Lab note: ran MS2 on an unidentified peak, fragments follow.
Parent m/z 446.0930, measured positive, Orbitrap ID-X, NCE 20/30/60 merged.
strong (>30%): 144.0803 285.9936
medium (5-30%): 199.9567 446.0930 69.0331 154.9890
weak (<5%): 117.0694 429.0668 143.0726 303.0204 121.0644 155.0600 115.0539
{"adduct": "[M+H]+", "formula": "C21H20ClN3O4S", "groups": "amide; lactam; sulfonamide; benzene ring; indole; aryl chloride", "smiles": "CC1CS(=O)(=O)N(c2ccc(C(=O)NCCc3c[nH]c4ccccc34)c(Cl)c2)C1=O"}
